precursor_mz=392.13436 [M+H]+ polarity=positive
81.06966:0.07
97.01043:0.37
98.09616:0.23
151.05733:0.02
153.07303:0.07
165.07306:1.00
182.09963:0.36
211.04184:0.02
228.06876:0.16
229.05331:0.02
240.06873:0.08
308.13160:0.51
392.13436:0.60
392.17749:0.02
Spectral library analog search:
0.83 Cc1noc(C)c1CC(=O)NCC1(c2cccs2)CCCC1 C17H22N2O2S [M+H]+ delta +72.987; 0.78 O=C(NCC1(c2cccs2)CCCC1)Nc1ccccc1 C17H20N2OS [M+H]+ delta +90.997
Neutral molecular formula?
C20H25NO3S2
Compound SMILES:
CS(=O)(=O)c1ccc(CCC(=O)NCC2(c3cccs3)CCCC2)cc1
Which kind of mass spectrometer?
Orbitrap ID-X
Energy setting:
NCE 20%
